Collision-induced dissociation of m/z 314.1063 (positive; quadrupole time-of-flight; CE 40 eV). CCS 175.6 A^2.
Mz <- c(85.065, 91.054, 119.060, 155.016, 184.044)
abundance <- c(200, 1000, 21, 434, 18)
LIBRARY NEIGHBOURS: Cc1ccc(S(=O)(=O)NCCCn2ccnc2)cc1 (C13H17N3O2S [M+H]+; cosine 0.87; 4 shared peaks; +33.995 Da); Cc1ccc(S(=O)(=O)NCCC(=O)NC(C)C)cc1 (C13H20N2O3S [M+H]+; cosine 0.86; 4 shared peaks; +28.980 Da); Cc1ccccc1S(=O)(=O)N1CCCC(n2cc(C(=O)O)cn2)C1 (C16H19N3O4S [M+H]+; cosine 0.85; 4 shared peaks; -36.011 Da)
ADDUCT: [M+H]+
CANDIDATE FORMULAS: C14H19NO5S (+2.0 ppm), C16H16N3O2P (+3.2 ppm), C15H20FNOS2 (+6.4 ppm), C12H16ClF4N3 (+6.8 ppm); 44 CHNOPSFCl formulas within 10 ppm
FORMULA: C14H19NO5S
SMILES: Cc1ccc(S(=O)(=O)NCC(=O)OCC2CCOC2)cc1
